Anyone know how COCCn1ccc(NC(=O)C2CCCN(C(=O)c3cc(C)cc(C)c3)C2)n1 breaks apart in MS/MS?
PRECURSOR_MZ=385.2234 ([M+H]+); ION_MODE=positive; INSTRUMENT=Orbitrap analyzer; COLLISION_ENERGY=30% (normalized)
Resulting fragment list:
133.0644 999 "C9H9O+"; 216.1384 132 "C14H18NO+"; 235.1552 43 "C12H19N4O+"; 244.1332 467 "C15H18NO2+"; 256.1444 23
